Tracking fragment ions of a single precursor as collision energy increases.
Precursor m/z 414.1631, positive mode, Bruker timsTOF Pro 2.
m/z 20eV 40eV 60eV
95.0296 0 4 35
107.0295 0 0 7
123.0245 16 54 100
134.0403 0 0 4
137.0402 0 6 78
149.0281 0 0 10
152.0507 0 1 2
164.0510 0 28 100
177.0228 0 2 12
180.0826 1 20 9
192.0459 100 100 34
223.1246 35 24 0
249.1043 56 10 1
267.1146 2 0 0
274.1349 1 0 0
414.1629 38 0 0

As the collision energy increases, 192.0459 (C10H7FNO2+) gives way to 123.0245 (C7H4FO+) as the dominant ion.
Adduct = [M+H]+
Fragments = 223.1246 C12H16FN2O+; 192.0459 C10H7FNO2+; 164.0510 C9H7FNO+; 137.0402 C8H6FO+; 123.0245 C7H4FO+; 95.0296 C6H4F+
Formula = C22H21F2N3O3
Smiles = COc1ccc(F)c2[nH]c(C(=O)N3CCCN(C(=O)c4cccc(F)c4)CC3)cc12
